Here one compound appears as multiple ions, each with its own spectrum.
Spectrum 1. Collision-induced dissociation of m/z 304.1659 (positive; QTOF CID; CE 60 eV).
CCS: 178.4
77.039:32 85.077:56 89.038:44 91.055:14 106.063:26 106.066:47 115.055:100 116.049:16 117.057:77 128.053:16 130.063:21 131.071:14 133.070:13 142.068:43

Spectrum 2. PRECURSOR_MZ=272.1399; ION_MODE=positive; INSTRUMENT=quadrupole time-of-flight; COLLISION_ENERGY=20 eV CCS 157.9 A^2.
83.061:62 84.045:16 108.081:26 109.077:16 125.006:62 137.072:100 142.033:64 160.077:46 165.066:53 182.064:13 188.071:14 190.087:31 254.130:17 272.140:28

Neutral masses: 303.1586 from 304.1659 as [M+H]+, 303.1588 from 272.1399 as [M+H-CH3OH]+.
Question: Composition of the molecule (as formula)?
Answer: C16H21N3O3
Question: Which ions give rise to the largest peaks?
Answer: from the [M+H-CH3OH]+ precursor, 190.087 C11H12NO2+; 165.066 C8H9N2O2+; 160.077 C10H10NO+; 137.072 C7H9N2O+; 83.061 C4H7N2+
Question: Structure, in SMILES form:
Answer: CCCc1noc(CCC(=O)Nc2cccc(COC)c2)n1
